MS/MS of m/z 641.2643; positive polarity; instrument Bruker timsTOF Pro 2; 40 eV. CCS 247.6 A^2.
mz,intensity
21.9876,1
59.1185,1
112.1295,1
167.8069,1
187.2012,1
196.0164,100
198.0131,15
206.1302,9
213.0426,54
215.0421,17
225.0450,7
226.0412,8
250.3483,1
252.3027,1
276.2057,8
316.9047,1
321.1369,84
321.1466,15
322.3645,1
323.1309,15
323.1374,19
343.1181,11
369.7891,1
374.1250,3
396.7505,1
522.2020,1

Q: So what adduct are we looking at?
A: [2M+H]+
Q: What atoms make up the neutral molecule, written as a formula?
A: C17H21ClN2O2
Q: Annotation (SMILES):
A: CC(=O)Nc1ccc(Cl)c(C(=O)NCCC2=CCCCC2)c1
Q: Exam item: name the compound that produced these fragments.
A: 2-chloro-N-[2-(cyclohex-1-en-1-yl)ethyl]-5-acetamidobenzamide
